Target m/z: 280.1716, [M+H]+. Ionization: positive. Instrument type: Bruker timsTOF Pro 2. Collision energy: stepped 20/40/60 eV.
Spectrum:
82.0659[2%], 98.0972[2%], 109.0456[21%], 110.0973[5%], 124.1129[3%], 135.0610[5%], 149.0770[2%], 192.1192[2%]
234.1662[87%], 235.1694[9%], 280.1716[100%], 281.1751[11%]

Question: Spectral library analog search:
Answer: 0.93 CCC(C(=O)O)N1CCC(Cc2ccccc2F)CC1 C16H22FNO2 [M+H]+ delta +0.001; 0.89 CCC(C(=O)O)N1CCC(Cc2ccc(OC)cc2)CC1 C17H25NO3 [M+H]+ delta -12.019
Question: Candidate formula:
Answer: C16H22FNO2
Question: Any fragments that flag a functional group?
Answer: 109.0456 = fluorobenzyl
Question: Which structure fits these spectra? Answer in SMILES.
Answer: CCC(C(=O)O)N1CCC(Cc2cccc(F)c2)CC1
